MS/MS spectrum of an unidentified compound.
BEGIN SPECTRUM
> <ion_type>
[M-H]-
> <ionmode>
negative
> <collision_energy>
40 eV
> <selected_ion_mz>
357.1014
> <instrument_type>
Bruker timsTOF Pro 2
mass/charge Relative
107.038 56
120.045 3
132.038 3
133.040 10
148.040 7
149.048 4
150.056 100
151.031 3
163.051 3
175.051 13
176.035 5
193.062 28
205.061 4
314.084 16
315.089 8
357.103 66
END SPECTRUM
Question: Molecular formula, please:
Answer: C19H19ClN2O3
Question: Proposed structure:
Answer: CC(=O)Nc1ccc(O)c(C(=O)NCC2(c3cccc(Cl)c3)CC2)c1
Question: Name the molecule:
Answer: N-{[1-(3-chlorophenyl)cyclopropyl]methyl}-5-acetamido-2-hydroxybenzamide
